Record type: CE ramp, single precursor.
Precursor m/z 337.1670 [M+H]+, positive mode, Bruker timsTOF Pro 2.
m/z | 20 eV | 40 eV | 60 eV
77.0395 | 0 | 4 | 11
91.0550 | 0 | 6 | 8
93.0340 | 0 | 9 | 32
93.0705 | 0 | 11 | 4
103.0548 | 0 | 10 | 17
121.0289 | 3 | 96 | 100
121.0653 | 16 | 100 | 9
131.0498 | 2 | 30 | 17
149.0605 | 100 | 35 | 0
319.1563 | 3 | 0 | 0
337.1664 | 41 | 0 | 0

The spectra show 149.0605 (C9H9O2+) as the strongest signal at low energy, with 121.0289 (C7H5O2+) taking its place at high energy.
1. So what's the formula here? C19H20N4O2
2. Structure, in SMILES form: CCOc1ccccc1C(=O)Nc1ccccc1-c1nncn1CC
